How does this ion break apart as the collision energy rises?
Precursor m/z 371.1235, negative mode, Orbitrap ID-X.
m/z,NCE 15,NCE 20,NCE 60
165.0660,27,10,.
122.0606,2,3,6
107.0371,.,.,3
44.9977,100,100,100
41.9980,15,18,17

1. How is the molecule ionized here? [M+HCOO]-
2. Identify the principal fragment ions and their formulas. 41.9980 CNO-
3. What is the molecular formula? C18H18N2O4
4. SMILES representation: COc1cccc(NC(=O)NCC(c2ccco2)c2ccco2)c1
